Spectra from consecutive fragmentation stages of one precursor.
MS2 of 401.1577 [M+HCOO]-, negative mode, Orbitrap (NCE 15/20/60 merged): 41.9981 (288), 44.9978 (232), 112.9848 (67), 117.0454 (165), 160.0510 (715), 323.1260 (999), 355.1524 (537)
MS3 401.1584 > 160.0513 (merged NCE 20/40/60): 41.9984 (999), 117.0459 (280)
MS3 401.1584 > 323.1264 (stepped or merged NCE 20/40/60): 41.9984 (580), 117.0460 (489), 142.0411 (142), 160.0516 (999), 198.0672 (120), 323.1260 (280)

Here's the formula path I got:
C18H21N6O5- -(C10H15N3O4)-> C8H6N3O-
C18H21N6O5- -(C2H6O3)-> C16H15N6O2-
- Molecular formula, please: C17H20N6O3
- Resolved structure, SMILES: CCn1c(C2CC(OC)CN2C(=O)c2ccc3nccn3c2)n[nH]c1=O
